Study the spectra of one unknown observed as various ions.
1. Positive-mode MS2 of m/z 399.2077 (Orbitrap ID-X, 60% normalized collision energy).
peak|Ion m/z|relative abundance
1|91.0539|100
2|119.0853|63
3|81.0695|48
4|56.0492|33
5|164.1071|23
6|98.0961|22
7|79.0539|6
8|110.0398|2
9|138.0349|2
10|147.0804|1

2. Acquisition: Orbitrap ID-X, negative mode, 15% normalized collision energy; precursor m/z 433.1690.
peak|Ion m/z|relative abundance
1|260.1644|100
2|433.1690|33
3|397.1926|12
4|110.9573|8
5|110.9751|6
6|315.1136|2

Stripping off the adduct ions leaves 398.2004 from 399.2077 as [M+H]+, 398.1996 from 433.1690 as [M+Cl]-.
What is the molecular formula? C23H27FN2O3
Major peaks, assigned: from the [M+Cl]- precursor, 397.1926 C23H26FN2O3-; 260.1644 C16H22NO2-
Predicted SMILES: CCC(C(=O)NC1CCCC(OC(=O)Nc2ccc(F)cc2)C1)c1ccccc1
